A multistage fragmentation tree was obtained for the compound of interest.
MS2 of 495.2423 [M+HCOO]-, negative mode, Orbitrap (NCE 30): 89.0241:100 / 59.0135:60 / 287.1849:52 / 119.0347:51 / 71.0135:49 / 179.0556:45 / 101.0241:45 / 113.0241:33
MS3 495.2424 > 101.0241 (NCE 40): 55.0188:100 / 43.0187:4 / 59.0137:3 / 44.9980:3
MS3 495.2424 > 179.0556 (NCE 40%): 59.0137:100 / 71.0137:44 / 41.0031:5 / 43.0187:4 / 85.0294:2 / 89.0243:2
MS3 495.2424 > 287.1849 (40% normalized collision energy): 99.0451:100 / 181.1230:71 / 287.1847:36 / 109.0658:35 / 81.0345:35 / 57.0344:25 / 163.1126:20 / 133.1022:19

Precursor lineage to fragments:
C22H39O12- -(C18H34O9)-> C4H5O3-
C22H39O12- -(C16H28O6)-> C6H11O6-
C22H39O12- -(C7H12O7)-> C15H27O5-
1. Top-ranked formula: C21H38O10
2. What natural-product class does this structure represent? Terpenoids; Sesquiterpenoids
3. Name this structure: Dictamnoside D
4. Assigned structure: CC(C)(O)C1CCC2(CO)C(O)CCC(C)(O)C2C1OC1OC(CO)C(O)C(O)C1O
